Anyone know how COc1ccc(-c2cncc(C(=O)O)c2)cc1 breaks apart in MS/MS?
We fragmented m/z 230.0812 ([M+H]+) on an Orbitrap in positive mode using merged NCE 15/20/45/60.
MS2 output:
High [30-100%]: [230.081 [C13H12NO3+]; 187.063 [C11H9NO2+]]
Mid [5-30%]: [215.058 [C12H9NO3+]; 143.073 [C10H9N+]]
Low [0-5%]: [161.047; 142.065 [C10H8N+]; 117.057; 159.068]
